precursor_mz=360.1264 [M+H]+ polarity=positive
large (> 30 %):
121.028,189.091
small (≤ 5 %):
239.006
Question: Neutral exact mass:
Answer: 359.1191
Question: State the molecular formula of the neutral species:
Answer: C19H21NO4S
Question: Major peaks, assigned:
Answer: 189.091 C12H13O2+, 121.028 C7H5O2+
Question: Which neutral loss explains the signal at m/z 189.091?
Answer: C7H9NO2S
Question: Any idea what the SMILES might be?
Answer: COC(=O)c1cc(C)sc1NC(=O)c1ccc(OC2CCCC2)cc1
Question: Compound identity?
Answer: methyl 2-{[4-(cyclopentyloxy)benzoyl]amino}-5-methyl-3-thiophenecarboxylate
Question: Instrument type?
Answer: Orbitrap ID-X
Question: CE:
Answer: NCE 20%
